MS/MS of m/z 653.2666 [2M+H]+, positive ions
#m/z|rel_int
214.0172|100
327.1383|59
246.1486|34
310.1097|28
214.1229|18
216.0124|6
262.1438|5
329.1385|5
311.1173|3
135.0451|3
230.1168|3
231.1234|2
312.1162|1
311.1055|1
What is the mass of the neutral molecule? 326.1300
Top-ranked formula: C15H22N2O4S
Q: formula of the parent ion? C30H45N4O8S2+
Give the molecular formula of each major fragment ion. 310.1097 C15H20NO4S+; 246.1486 C15H20NO2+; 214.1229 C14H16NO+; 214.0172 C8H8NO4S+; 135.0451 C8H7O2+
Diagnostic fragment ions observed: 135.0451 = methylenedioxybenzyl or methoxybenzoyl
Identify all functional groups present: amide, methoxy, sulfonamide, benzene ring, piperidine
Output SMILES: COc1ccc(S(N)(=O)=O)cc1C(=O)N1CC(C)CC(C)C1
Instrument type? Bruker timsTOF Pro 2
Collision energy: 60 eV
Collision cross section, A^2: 236.7
